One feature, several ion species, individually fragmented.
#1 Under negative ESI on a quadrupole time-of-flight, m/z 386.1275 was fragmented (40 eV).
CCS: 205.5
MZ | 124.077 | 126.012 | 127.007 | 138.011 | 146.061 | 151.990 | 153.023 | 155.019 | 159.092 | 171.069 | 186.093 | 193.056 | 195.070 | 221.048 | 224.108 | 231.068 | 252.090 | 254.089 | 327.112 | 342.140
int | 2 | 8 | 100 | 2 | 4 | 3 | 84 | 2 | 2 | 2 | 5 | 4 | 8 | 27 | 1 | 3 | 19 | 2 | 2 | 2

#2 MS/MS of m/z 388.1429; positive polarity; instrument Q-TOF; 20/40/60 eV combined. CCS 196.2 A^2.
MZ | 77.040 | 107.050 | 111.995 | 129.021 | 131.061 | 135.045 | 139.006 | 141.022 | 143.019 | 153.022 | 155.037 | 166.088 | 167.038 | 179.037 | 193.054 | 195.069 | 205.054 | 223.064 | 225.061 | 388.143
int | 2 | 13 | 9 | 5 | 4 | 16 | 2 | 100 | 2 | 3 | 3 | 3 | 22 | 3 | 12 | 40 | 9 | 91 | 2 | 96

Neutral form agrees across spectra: 387.1348 from 386.1275 as [M-H]-, 387.1356 from 388.1429 as [M+H]+.
1. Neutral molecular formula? C20H22ClN3O3
2. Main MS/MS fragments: from the [M-H]- precursor, 252.090 C12H15ClN3O-, 221.048 C11H10ClN2O-, 153.023 C7H6ClN2-, 127.007 C5H4ClN2-, 126.012 C6H5ClN-
3. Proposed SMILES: CN(Cc1ccc(C(=O)O)cc1)C(=O)C1CCN(c2ccc(Cl)cn2)CC1
